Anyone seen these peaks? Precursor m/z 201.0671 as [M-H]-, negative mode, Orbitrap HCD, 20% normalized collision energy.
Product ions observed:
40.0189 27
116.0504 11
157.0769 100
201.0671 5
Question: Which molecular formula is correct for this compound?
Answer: C11H10N2O2
Question: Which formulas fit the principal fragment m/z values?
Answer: 157.0769 C10H9N2-
Question: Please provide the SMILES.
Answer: Cc1ccccc1-c1cc(C(=O)O)[nH]n1
